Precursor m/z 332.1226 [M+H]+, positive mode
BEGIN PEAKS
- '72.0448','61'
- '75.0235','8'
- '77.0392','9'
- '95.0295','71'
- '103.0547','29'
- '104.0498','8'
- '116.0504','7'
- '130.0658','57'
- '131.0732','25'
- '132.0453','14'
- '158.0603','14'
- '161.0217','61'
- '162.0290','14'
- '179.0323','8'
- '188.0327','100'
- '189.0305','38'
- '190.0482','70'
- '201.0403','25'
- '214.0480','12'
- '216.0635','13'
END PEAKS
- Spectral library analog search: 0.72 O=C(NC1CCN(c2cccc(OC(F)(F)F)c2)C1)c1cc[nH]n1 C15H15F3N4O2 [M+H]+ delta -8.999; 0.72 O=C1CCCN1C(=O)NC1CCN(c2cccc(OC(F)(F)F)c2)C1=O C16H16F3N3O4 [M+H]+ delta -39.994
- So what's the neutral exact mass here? 331.1144
- What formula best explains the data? C14H16F3N3O3
- Which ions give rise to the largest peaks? 201.0403 C9H6F3NO+, 190.0482 C8H7F3NO+, 188.0327 C8H5F3NO+, 161.0217 C7H4F3O+, 158.0603 C10H8NO+, 131.0732 C9H9N+, 103.0547 C8H7+, 72.0448 C3H6NO+
- Structure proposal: CN(C)C(=O)NC1CCN(c2cccc(OC(F)(F)F)c2)C1=O
- Which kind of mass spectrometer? Bruker timsTOF Pro 2
- Collision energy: 60 eV
- CCS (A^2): 174.9
